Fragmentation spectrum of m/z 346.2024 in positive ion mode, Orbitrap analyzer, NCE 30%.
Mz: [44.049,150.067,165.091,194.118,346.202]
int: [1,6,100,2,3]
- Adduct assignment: [M+H]+
- Which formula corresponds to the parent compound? C20H27NO4
- Determine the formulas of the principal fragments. 165.091 C10H13O2+, 150.067 C9H10O2+
- So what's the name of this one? Bevantolol
- Elucidated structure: COc1ccc(CCNCC(O)COc2cccc(C)c2)cc1OC
